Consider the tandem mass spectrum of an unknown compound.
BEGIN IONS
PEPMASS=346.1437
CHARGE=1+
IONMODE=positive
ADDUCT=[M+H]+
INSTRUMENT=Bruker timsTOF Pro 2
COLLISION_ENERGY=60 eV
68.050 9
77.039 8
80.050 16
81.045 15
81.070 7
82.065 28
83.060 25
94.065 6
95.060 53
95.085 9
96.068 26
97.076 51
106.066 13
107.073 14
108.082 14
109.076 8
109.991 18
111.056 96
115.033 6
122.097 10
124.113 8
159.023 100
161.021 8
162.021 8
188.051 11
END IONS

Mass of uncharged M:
345.1358
Composition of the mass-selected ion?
C14H24N3O5S+
Key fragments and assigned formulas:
97.076 C5H9N2+, 96.068 C5H8N2+, 95.060 C5H7N2+, 83.060 C4H7N2+, 82.065 C5H8N+
The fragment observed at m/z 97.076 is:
C5H9N2+
What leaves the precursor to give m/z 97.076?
C9H15NO5S
Give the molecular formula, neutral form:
C14H23N3O5S
Structure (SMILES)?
Cc1cnn(C)c1S(=O)(=O)N1CCC(O)(C(C)(C)C(=O)O)CC1
